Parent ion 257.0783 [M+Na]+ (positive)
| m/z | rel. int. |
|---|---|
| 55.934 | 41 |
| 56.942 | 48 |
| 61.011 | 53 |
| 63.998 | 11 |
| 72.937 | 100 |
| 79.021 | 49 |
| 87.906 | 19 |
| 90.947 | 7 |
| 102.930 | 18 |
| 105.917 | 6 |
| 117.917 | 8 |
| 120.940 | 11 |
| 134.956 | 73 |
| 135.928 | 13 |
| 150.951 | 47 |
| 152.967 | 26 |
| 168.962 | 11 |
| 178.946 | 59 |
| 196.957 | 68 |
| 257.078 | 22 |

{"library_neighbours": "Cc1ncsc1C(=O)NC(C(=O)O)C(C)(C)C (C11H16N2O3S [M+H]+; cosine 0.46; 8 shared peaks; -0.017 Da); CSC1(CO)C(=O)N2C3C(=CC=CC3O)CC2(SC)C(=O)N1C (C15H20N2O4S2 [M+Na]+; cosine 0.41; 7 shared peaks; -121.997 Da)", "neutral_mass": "234.0892", "formula": "C13H14O4", "precursor_ion": "C13H14NaO4+", "smiles": "COc1cc2c(c3c1C(=O)CC(C)O3)CCO2", "name": "Antibiotic LL-D253gamma", "instrument": "Orbitrap ID-X, MSn scans merged into one pseudo-MS2", "collision_energy": "NCE 20/30/40/60 merged"}
